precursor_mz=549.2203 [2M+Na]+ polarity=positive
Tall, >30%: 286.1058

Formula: C14H17NO4
The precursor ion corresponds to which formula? C28H34N2NaO8+
Instrument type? Bruker timsTOF Pro 2
CE: 20 eV
Collision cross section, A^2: 215.5
